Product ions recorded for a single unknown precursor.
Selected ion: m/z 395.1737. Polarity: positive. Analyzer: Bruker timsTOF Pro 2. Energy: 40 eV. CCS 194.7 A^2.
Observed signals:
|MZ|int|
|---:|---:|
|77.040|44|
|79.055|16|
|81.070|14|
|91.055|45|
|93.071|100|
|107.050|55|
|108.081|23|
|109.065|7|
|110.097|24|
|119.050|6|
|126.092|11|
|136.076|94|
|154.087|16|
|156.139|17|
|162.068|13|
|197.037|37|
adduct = [M+H]+
formula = C20H27ClN2O4
smiles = CCOC1CC2(CCN(C(=O)NCCc3cc(Cl)c4c(c3)OCCO4)C2)C1
